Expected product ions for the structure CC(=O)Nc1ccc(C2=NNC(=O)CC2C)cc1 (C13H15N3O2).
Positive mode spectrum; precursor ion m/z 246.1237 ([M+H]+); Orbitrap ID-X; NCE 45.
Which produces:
{"mz": [246.124,205.097,204.113,187.087,159.092,146.096,145.076,144.081,120.081,119.060,111.055,94.065],
 "rel": [47,21,100,20,41,27,21,22,52,19,85,28],
 "assignment": ["C13H16N3O2+","","C11H14N3O+","C11H11N2O+","C10H11N2+","C10H12N+","C9H9N2+","C10H10N+","","C7H7N2+","C5H7N2O+","C6H8N+"]}
